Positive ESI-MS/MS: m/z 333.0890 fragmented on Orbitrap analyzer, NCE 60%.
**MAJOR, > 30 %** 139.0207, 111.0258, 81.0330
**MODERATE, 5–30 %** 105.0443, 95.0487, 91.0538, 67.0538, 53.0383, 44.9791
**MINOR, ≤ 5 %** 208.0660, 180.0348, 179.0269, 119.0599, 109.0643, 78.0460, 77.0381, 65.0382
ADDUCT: [M+H]+
FRAGMENTS: 139.0207 C7H7OS+; 111.0258 C6H7S+; 81.0330 C5H5O+
FORMULA: C16H16N2O4S
GROUPS: sulfone, benzene ring, furan
SMILES: Cc1ccc(S(=O)(=O)c2nc(C)oc2NCc2ccco2)cc1
